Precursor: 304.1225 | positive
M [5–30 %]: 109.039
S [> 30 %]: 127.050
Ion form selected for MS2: [M+H]+. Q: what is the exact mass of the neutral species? 303.1154. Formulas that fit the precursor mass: C10H22FNO6S (+0.1 ppm), C14H17N5OS (-0.5 ppm), C16H18ClN3O (+4.6 ppm); 18 CHNOPSFCl formulas within 5 ppm. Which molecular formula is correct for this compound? C14H17N5OS. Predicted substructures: amide, pyrrolidine, imidazole, thiazole. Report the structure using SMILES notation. Cn1cnc(C(=O)N2CC3CN(c4nccs4)CC3C2)c1. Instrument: Orbitrap ID-X. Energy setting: 60% (normalized).
